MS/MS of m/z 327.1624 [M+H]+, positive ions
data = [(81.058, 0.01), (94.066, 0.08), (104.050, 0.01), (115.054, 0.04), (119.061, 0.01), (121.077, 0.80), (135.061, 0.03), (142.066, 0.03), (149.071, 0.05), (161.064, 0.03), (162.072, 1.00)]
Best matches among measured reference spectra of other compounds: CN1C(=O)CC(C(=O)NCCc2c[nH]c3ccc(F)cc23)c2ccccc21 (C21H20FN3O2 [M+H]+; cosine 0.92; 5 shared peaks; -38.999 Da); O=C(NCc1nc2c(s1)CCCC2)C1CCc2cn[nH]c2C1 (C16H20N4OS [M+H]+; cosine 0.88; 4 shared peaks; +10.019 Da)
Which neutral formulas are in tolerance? C18H19FN4O (+2.6 ppm), C14H24F2O6 (+3.2 ppm), C15H23FN4OS (-7.8 ppm); 40 CHNOPSFCl formulas within 10 ppm
Give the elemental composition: C18H19FN4O
Deduce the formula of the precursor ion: C18H20FN4O+
What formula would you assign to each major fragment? 162.072 C10H9FN+, 121.077 C7H9N2+, 94.066 C6H8N+
Predicted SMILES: c12ccc(F)cc1c(CCNC(=O)C1CCc3cn[nH]c3C1)c[nH]2
Proposed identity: N-[2-(5-fluoro-1H-indol-3-yl)ethyl]-4,5,6,7-tetrahydro-1H-indazole-6-carboxamide
Instrument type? Bruker timsTOF Pro 2
Collision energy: 40 eV
CCS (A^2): 171.7
